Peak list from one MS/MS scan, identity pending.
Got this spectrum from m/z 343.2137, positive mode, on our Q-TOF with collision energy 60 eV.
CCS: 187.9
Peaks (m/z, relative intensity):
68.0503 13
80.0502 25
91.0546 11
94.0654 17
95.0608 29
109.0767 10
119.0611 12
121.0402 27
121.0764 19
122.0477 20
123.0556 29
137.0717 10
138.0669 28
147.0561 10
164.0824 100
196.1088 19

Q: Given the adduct [M+H]+, what is the neutral mass? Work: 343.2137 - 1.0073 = 342.2064 Da.
With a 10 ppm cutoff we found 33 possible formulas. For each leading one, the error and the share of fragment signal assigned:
C16H27FN4O3 -0.9 ppm, 97%
C19H26N4O2 +2.5 ppm, 100%
C14H27ClN8 +5.0 ppm, 95%
C12H23FN10O +7.0 ppm, 100%
C16H30N4O2S -7.4 ppm, 97%
Equal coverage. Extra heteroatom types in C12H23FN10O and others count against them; C19H26N4O2 stands (+2.5 ppm, RDBE 9).
Interpretation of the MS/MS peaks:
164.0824 C8H10N3O+, loss of C11H17NO
138.0669 C6H8N3O+, loss of C13H19NO
123.0556 C6H7N2O+, loss of C13H20N2O
122.0477 C6H6N2O+, loss of C13H21N2O
121.0402 C6H5N2O+, loss of C13H22N2O
95.0608 C5H7N2+, loss of C14H20N2O2
80.0502 C5H6N+, loss of C14H21N3O2
Final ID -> Cc1nn(CCOC)c(C)c1NC(=O)N1CC(C)C1c1ccccc1 | C19H26N4O2
